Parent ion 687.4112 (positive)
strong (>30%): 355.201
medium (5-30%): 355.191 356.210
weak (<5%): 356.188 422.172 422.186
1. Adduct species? [2M+Na]+
2. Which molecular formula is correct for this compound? C19H28N2O3
3. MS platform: Bruker timsTOF Pro 2
4. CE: 20 eV
5. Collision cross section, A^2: 267.2
